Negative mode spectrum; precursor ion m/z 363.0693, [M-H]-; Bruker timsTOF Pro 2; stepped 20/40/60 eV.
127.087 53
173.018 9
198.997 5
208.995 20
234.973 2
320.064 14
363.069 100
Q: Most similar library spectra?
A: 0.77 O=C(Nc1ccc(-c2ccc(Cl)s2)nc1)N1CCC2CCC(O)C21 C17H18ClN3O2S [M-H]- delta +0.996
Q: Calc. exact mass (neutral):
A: 364.0761
Q: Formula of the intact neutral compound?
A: C16H17ClN4O2S
Q: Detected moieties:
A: amide; urea; pyridine; thiophene; aryl chloride
Q: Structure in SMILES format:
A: CN(C(=O)Nc1ccc(-c2ccc(Cl)s2)nc1)C1CC(C(N)=O)C1
